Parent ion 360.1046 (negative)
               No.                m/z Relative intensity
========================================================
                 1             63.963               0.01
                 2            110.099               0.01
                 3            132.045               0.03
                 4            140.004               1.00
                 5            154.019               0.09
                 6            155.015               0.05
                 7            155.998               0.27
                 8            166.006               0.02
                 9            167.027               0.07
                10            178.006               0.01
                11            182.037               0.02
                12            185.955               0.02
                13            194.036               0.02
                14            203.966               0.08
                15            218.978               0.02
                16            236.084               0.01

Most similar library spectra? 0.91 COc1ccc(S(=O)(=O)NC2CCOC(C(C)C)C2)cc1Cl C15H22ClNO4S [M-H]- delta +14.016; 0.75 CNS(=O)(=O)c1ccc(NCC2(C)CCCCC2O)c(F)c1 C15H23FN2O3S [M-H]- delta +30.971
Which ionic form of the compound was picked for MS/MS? [M-H]-
Anyone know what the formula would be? C16H24ClNO4S
Annotation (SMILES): COc1cc(C)c(S(=O)(=O)NC2CCOC(C(C)C)C2)cc1Cl
MS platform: Bruker timsTOF Pro 2
Energy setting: 60 eV
CCS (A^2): 184.2
